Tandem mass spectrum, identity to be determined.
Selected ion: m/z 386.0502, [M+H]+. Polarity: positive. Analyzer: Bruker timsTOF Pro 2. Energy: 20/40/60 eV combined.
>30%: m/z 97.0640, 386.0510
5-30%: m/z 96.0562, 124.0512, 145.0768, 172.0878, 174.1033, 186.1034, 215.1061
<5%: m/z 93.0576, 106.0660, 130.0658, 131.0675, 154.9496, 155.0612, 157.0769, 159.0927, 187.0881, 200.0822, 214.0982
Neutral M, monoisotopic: 385.0426
Proposed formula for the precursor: C18H17BrN3O2+
Annotate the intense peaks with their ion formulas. 186.1034 C11H12N3+; 172.0878 C10H10N3+; 145.0768 C9H9N2+; 124.0512 C5H6N3O+; 96.0562 C4H6N3+
Identify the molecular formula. C18H16BrN3O2
What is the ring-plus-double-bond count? 12
What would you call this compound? 2-(4-bromophenoxy)-N-(4-methyl-1-phenyl-1H-pyrazol-5-yl)acetamide
Identify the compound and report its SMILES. Cc1cnn(-c2ccccc2)c1NC(=O)COc1ccc(Br)cc1
